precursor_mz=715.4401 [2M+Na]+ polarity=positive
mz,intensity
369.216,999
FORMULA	C20H30N2O3
INSTRUMENT	Bruker timsTOF Pro 2
COLLISION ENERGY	60 eV
CCS	276.5
